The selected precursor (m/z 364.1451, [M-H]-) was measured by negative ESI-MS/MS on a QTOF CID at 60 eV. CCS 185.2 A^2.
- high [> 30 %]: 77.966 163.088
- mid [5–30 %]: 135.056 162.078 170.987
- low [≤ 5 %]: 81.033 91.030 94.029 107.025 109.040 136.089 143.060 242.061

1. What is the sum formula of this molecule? C16H23N5O3S
2. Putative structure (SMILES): CC(C)C(NS(=O)(=O)c1c[nH]c(C(=O)N2CCCC2)c1)c1ncc[nH]1
